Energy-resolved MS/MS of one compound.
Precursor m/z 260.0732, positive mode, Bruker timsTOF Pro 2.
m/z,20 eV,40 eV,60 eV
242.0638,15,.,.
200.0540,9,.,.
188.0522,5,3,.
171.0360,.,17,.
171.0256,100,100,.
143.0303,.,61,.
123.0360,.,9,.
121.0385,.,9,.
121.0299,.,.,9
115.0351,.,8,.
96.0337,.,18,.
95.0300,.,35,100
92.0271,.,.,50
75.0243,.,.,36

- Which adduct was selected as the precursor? [M+H]+
- Which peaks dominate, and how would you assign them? 242.0638 C11H10F2NO3+; 171.0256 C8H5F2O2+; 143.0303 C7H5F2O+
- Neutral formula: C11H11F2NO4
- What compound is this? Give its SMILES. O=C(O)CCNC(=O)c1cccc(OC(F)F)c1
